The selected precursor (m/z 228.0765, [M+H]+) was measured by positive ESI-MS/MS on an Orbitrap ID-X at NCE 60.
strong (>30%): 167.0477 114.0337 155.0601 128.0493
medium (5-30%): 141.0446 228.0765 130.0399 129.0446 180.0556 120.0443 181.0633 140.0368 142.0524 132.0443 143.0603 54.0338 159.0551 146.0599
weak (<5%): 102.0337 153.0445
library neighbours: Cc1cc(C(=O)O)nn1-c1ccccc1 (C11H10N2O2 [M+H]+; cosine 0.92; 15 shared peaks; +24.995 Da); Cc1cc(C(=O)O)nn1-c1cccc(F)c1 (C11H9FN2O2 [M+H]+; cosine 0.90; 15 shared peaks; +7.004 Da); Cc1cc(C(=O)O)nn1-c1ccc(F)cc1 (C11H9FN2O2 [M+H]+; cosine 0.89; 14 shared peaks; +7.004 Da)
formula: C12H9N3O2
groups: carboxylic acid, nitrile, benzene ring, pyrazole
smiles: O=C(O)c1cc(C)n(-c2cccc(C#N)c2)n1
name: 1-(3-cyanophenyl)-5-methyl-1H-pyrazole-3-carboxylic acid
